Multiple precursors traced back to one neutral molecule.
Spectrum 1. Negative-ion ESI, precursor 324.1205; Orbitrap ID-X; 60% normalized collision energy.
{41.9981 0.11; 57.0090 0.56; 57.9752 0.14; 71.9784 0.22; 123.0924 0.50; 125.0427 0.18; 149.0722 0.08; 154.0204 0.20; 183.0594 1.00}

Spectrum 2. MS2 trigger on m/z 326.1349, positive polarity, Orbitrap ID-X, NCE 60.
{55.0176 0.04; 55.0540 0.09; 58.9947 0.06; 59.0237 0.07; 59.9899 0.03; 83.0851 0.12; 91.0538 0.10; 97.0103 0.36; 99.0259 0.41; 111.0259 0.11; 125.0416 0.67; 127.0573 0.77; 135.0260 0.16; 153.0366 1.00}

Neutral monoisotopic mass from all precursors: 325.1278 from 324.1205 as [M-H]-, 325.1276 from 326.1349 as [M+H]+.
1. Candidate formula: C15H23N3OS2
2. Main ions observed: from the [M+H]+ precursor, 153.0366 C8H9OS+, 127.0573 C7H11S+, 125.0416 C7H9S+, 99.0259 C5H7S+, 97.0103 C5H5S+
3. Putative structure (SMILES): CCc1c(C(=O)NNC(=S)NC2CCCCC2)csc1C
